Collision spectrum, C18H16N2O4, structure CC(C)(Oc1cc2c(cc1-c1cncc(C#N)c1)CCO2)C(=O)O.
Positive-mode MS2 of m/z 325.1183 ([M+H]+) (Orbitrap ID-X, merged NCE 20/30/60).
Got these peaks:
mz,intensity
59.0490,4
69.0333,3
87.0438,3
169.0760,5
192.0681,4
193.0760,3
209.0710,6
237.0659,100
238.0737,52
239.0815,67
279.1132,3
325.1182,30
